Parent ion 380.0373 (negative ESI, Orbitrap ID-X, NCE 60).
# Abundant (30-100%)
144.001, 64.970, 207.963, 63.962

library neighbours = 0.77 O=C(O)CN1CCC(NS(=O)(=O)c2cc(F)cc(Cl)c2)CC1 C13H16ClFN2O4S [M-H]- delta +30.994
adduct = [M+HCOO]-
formula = C13H15ClFNO4S
groups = carboxylic acid; sulfonamide; benzene ring; pyrrolidine; aryl fluoride; aryl chloride
smiles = O=C(O)CCC1CCCN1S(=O)(=O)c1cc(F)ccc1Cl
